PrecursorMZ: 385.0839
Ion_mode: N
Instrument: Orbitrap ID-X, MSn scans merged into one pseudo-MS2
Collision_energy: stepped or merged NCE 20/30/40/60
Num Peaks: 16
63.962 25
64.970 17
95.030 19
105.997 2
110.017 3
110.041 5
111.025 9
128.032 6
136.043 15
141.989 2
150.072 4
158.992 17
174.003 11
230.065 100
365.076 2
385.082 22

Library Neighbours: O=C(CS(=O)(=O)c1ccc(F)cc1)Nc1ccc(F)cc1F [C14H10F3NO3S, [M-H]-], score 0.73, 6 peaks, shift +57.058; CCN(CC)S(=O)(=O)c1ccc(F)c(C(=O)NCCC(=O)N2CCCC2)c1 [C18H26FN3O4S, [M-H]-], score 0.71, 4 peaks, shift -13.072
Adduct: [M-H]-
Candidate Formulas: C17H17F3N2O3S (-0.1 ppm), C10H23ClF3N4O2PS (-2.1 ppm), C12H20F2N4O4S2 (+4.6 ppm); 93 CHNOPSFCl formulas within 5 ppm
Formula: C17H17F3N2O3S
Smiles: CCC(C)NS(=O)(=O)c1ccc(F)c(C(=O)Nc2ccc(F)c(F)c2)c1
